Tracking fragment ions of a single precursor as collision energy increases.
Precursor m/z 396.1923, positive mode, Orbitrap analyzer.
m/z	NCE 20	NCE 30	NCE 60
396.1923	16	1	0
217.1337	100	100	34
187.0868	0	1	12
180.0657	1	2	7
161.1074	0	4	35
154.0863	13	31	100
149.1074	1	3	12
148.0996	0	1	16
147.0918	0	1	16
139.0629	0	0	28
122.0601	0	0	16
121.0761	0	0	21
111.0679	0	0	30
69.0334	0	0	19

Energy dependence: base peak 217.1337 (C13H17N2O+) at low CE -> 154.0863 (C8H12NO2+) at high CE.
- State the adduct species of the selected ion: [M+H]+
- Product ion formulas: 217.1337 C13H17N2O+, 187.0868 C11H11N2O+, 161.1074 C10H13N2+, 154.0863 C8H12NO2+, 149.1074 C9H13N2+, 148.0996 C9H12N2+, 147.0918 C9H11N2+, 139.0629 C7H9NO2+
- Proposed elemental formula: C22H25N3O4
- Give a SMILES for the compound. c1(OC)cc(NC(=O)Nc2ccc3c(c2)CCCN3C(=O)C2CC2)cc(OC)c1
